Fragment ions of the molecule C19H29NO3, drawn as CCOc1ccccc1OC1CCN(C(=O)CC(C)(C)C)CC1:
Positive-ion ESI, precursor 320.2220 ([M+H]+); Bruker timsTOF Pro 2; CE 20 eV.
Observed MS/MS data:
320.2226=64.5 222.1496=49.4 182.1546=32.3 99.0808=3.2 84.0812=100.0
Collision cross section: 180.4
